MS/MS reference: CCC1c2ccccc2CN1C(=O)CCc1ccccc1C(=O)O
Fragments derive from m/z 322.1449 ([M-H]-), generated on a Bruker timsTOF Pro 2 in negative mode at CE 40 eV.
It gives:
148.077|100
144.082|70
131.050|35
103.055|26
91.055|10
116.050|9
144.046|5
128.050|5
Collision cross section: 254.2
